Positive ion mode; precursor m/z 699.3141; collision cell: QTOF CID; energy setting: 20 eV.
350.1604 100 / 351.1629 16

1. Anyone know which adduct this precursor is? [2M+H]+
2. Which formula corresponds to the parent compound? C18H23NO6
